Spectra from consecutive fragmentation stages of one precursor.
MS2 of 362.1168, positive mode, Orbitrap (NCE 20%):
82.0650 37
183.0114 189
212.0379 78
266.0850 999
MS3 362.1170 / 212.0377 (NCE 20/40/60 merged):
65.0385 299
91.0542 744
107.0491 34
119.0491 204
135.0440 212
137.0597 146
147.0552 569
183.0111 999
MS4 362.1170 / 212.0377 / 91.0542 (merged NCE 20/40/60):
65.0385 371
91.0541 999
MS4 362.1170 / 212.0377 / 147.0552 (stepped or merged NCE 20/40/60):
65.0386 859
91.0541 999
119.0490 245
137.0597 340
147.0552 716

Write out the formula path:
C17H20N3O4S+, minus C8H10N2O gives C9H10NO3S+, minus C2H3NO3S gives C7H7+
Which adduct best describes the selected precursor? [M+H]+. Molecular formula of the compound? C17H19N3O4S. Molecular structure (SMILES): O=S(=O)(c1ccc2c(c1)CCO2)N1CCCC(Oc2cccnn2)C1.
